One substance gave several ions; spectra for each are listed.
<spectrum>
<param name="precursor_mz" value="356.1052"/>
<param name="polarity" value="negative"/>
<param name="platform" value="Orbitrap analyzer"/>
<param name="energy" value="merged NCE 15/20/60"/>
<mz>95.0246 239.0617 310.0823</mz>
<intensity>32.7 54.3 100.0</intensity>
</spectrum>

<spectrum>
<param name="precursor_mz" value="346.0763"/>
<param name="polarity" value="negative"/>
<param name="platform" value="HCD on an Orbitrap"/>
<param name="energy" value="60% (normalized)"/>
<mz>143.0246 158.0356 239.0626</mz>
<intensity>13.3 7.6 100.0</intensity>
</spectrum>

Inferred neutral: 311.1070 from 356.1052 as [M+HCOO]-; 311.1069 from 346.0763 as [M+Cl]-
1. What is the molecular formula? C17H14FN3O2
2. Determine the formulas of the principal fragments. from the [M+Cl]- precursor, 158.0356 C8H4N3O-, 143.0246 C8H3N2O-
3. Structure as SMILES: n1nc(CC)oc1-c1ccc(NC(=O)c2ccc(F)cc2)cc1
